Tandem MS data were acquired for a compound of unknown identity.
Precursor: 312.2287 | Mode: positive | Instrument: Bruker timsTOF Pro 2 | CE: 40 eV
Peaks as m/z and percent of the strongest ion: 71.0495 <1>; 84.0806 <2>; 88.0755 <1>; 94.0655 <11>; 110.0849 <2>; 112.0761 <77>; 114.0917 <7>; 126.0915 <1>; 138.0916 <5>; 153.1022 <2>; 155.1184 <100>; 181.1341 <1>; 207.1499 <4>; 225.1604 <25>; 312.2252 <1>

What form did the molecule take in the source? [M+H]+. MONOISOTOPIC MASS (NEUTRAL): 311.2209. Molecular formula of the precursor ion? C16H30N3O3+. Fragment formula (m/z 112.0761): C6H10NO+. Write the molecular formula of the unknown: C16H29N3O3. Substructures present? amide, tertiary amine, piperidine, morpholine. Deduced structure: CCCC(=O)N1CCC(C(=O)NCCN2CCOCC2)CC1.
